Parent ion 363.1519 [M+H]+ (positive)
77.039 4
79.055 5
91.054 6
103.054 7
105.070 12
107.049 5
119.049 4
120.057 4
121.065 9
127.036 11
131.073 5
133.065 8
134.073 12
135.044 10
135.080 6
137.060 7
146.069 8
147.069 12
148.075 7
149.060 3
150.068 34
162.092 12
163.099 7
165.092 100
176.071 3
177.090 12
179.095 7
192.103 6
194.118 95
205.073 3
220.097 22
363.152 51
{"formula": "C19H20F2N2O3", "fragments": "220.097 C12H14NO3+, 177.090 C11H13O2+, 162.092 C10H12NO+, 134.073 C9H10O+, 105.070 C8H9+", "diagnostic_ions": "121.065 = methoxybenzyl", "smiles": "COc1cc2c(cc1OC)CN(C(=O)NCc1cc(F)cc(F)c1)CC2", "instrument": "Bruker timsTOF Pro 2", "collision_energy": "20/40/60 eV combined", "ccs": "190.5"}
